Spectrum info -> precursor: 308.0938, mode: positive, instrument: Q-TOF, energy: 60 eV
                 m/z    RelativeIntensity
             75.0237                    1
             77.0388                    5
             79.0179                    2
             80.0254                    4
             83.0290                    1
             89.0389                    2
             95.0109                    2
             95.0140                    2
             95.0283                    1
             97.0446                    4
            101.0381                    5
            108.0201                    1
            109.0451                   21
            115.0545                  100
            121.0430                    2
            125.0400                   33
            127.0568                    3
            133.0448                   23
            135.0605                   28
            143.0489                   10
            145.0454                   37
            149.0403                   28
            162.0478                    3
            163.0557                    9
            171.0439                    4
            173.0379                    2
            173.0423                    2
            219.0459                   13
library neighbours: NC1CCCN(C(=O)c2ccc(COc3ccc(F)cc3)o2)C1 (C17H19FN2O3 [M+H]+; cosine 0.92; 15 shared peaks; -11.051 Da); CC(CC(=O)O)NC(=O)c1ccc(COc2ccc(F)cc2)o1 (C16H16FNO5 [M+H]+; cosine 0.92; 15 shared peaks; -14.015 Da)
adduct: [M+H]+
candidate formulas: C12H15F2NO6 (-0.7 ppm), C15H14FNO5 (+3.0 ppm), C18H14ClN3 (-3.6 ppm), C12H18FNO5S (-8.0 ppm); 47 CHNOPSFCl formulas within 10 ppm
formula: C15H14FNO5
fragments: 145.0454 C10H6F+; 125.0400 C7H6FO+; 109.0451 C7H6F+
smiles: O=C(O)CCNC(=O)c1ccc(COc2ccc(F)cc2)o1
